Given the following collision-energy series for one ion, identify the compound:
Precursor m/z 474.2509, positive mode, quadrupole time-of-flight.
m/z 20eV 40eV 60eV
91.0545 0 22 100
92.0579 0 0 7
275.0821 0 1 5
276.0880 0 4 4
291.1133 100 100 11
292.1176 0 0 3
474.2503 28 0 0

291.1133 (C18H15N2O2+) is most intense at low collision energy but is overtaken by 91.0545 (C7H7+) at high collision energy.
- The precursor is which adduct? [M+H]+
- Fragment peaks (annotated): 291.1133 C18H15N2O2+; 91.0545 C7H7+
- Which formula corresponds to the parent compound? C27H31N5O3
- Best-matching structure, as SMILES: COc1ccccc1-c1nn(Cc2ccccc2)cc1C(=O)N1CCN(CC(=O)NC2CC2)CC1
